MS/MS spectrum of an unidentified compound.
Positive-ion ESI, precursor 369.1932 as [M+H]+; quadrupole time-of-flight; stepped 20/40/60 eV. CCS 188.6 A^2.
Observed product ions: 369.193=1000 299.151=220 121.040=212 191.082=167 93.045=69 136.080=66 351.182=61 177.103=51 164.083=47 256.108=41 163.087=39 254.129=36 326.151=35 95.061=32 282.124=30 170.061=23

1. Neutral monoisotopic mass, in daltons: 368.1848
2. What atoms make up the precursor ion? C20H25N4O3+
3. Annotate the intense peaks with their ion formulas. 351.182 C20H23N4O2+, 299.151 C16H19N4O2+, 191.082 C10H11N2O2+, 121.040 C6H5N2O+, 93.045 C5H5N2+
4. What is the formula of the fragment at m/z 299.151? C16H19N4O2+
5. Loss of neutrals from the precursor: H2O (water) to 351.182
6. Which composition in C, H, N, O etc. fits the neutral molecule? C20H24N4O3
7. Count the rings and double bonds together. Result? 11
8. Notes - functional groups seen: amide, phenol, aniline nitrogen, benzene ring, pyridine, piperazine
9. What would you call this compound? N-{4-[4-(3-hydroxyphenyl)piperazine-1-carbonyl]pyridin-2-yl}-2-methylpropanamide
10. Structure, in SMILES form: CC(C)C(=O)Nc1cc(C(=O)N2CCN(c3cccc(O)c3)CC2)ccn1
